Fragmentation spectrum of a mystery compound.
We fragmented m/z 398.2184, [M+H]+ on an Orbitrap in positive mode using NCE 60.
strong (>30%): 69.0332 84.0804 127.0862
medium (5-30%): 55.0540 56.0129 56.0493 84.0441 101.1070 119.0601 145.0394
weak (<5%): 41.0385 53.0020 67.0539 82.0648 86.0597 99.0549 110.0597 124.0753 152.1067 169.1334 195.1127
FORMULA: C21H27N5O3
SMILES: CC(CNC(=O)N1CCC(NC(=O)C2CC2)CC1)c1nc(-c2ccccc2)no1
